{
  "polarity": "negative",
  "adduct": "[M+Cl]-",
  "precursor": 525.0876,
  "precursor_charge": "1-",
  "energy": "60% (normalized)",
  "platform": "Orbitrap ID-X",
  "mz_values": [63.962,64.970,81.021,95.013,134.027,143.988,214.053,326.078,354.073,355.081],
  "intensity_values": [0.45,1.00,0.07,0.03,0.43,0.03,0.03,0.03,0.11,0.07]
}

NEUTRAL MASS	490.1174
PRECURSOR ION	C24H21ClF3N2O4S-
FRAGMENTS	134.027 C4H8NO2S-; 64.970 HO2S-; 63.962 O2S-
FORMULA	C24H21F3N2O4S
NAME	TBOPP
SMILES	c1cc(S(=O)(=O)N2CCCC2)cn(CC(=O)c2ccc(-c3cccc(C(F)(F)F)c3)cc2)c1=O
